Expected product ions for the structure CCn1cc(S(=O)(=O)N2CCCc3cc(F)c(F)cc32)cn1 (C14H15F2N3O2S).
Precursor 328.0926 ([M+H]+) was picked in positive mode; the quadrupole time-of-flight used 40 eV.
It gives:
mz_values: [69.0445, 81.0456, 95.0616, 96.0686, 97.0759, 114.9966, 133.0070, 140.0439, 148.0560, 153.0380, 154.0468, 161.0383, 168.0627, 169.0699]
intensity_values: [3, 7, 3, 100, 20, 3, 6, 3, 8, 6, 8, 39, 89, 74]
assignment: ["C3H5N2+", null, null, "C5H8N2+", "C5H9N2+", "C3H3N2OS+", "C3H5N2O2S+", null, "C9H7FN+", null, "C8H6F2N+", null, "C9H8F2N+", null]
CCS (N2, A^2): 172.5
